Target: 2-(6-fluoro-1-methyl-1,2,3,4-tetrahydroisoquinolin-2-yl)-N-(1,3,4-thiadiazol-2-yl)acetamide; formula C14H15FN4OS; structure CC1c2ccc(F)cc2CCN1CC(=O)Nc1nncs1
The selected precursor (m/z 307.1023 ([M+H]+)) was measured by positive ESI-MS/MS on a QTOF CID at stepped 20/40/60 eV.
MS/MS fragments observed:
High [above 30% of base peak]: 307.103 178.103 149.076 109.045
Mid [5-30%]: 134.053
Low [below 5%]: 206.098 161.077 148.058 147.060 146.053 133.045 129.070 128.062 114.012 102.012
